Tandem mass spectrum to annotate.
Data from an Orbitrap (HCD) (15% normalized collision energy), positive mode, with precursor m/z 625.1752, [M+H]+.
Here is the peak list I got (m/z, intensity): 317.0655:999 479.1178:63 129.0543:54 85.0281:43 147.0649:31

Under [M+H]+, neutral M equals 625.1752 - 1.0073 = 624.1679 Da.
There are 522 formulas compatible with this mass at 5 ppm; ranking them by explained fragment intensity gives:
C27H27F3N4O10 0.0 ppm, 100%
C33H28N4O7S +0.1 ppm, 100%
C33H34ClO8P -0.1 ppm, 100%
C31H22F2N8O5 -0.3 ppm, 100%
C28H32O16 -1.8 ppm, 100%
Tie-break: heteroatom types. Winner C28H32O16 (-1.8 ppm, RDBE 13); runner-up C27H27F3N4O10 needs more element kinds.
Reading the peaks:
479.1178 C22H23O12+, loss of an anhydro-deoxyhexose (C6H10O4)
317.0655 C16H13O7+, loss of C12H20O9
147.0649 C6H11O4+, loss of C22H22O12
129.0543 C6H9O3+, loss of C22H24O13
85.0281 C4H5O2+, loss of C24H28O14
These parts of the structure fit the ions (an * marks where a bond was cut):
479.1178 *OCC1OC(Oc2c(-c3ccc(O)c(OC)c3)oc3cc(O)cc(O)c3c2=O)C(O)C(O)C1O
317.0655 *Oc1c(-c2ccc(O)c(OC)c2)oc2cc(O)cc(O)c2c1=O
147.0649 *C1OC(C)C(O)C(O)C1O
85.0281 *C(C)C(O)C(*)O
Compound: COc1cc(-c2oc3cc(O)cc(O)c3c(=O)c2OC2OC(COC3OC(C)C(O)C(O)C3O)C(O)C(O)C2O)ccc1O; Formula: C28H32O16
Any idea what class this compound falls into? Flavonoid glycosides
Biological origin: Calendula officinalis, Ginkgo biloba and 45 more
